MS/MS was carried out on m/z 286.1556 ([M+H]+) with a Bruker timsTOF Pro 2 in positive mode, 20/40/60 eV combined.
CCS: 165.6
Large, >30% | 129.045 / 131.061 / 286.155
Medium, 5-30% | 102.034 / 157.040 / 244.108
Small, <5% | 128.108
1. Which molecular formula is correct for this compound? C16H19N3O2
2. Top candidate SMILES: CC(C)OC1CCN(C(=O)c2nccc3cccnc23)C1
